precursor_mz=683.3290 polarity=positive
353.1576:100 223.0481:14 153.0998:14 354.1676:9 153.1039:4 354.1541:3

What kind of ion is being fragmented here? [2M+Na]+
Suggest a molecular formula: C17H22N4O3
Fragment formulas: 223.0481 C11H8N2NaO2+, 153.1039 C8H13N2O+, 153.0998 C6H14N2NaO+
Proposed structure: c1ccc(-c2nc(CNC(=O)NCCN3CCOCC3)co2)cc1
Instrument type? Bruker timsTOF Pro 2
Which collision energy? 40 eV
Collision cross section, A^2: 257.8
